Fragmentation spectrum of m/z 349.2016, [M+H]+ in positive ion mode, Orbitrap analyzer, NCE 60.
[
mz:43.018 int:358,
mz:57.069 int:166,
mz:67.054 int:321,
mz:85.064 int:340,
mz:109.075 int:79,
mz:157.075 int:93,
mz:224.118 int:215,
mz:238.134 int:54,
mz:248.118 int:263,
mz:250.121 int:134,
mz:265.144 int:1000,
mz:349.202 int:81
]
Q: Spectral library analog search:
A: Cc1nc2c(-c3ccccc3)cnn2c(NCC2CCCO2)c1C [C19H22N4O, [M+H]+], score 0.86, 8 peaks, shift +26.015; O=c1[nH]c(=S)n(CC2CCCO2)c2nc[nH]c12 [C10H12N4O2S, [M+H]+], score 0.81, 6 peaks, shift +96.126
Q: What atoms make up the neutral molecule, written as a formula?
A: C21H24N4O
Q: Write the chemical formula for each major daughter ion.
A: 265.144 C16H17N4+; 248.118 C16H14N3+; 224.118 C14H14N3+; 157.075 C10H9N2+; 85.064 C5H9O+; 67.054 C5H7+; 57.069 C4H9+; 43.018 C2H3O+
Q: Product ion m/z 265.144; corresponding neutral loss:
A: C5H8O
Q: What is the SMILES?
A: c12c(nc3c(-c4ccccc4)c(C)nn3c1NCC1CCCO1)CCC2
